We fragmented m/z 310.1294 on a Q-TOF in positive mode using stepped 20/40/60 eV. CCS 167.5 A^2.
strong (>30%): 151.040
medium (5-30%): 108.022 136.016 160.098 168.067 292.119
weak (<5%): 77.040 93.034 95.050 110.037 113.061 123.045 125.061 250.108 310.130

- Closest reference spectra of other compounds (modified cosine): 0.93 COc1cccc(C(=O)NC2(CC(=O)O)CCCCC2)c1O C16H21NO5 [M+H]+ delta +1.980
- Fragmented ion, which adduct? [M+H]+
- State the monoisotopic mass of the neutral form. 309.1212
- what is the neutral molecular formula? C15H19NO6
- Fragmentation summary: 168.067 C8H10NO3+, 151.040 C8H7O3+, 108.022 C6H4O2+
- Is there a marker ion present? 77.040 = phenyl
- Double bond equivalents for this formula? 7
- Predicted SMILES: COc1cccc(C(=O)NC2(CC(=O)O)CCOCC2)c1O
